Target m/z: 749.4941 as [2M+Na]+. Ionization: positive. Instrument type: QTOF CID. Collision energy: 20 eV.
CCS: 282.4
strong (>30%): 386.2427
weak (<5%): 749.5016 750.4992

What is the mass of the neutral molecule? 363.2522. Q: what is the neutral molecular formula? C20H33N3O3.
